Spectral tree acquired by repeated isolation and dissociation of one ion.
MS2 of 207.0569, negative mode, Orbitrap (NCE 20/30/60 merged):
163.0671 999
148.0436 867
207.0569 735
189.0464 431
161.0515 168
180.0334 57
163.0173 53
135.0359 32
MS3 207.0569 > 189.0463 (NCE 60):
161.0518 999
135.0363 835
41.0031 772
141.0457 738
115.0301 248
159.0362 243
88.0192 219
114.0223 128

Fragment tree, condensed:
C10H8FN2O2- -(H2O)-> C10H6FN2O-
ADDUCT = [M-H]-
FORMULA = C10H9FN2O2
SMILES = O=C(O)CCc1nc2c(F)cccc2[nH]1
